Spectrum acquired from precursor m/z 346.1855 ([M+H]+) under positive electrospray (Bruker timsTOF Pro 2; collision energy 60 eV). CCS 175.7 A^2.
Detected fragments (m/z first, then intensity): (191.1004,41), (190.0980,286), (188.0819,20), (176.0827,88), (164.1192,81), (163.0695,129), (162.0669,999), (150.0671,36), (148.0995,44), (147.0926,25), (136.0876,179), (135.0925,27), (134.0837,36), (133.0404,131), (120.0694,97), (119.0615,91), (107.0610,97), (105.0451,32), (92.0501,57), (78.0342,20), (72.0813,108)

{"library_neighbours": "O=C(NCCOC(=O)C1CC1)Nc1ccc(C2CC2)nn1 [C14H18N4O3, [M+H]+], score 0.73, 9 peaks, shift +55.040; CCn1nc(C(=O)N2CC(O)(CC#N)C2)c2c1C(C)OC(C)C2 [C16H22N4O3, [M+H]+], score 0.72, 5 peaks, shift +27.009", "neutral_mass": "345.1776", "candidate_formulas": "C15H22F3N5O (+1.7 ppm), C13H27N7S2 (+3.7 ppm), C9H25ClFN9O2 (-6.2 ppm), C14H24FN5O4 (-8.7 ppm), C15H27F4NOS (+9.5 ppm); 37 CHNOPSFCl formulas within 10 ppm", "formula": "C15H22F3N5O", "fragments": "190.0980 C10H12N3O+; 176.0827 C9H10N3O+; 162.0669 C8H8N3O+; 150.0671 C7H8N3O+; 133.0404 C7H5N2O+; 119.0615 C4H8FN2O+; 105.0451 C6H5N2+; 72.0813 C4H10N+", "smiles": "FC(F)(F)CNC(=O)NCc1ccc(N2CCCN(C)CC2)nc1"}
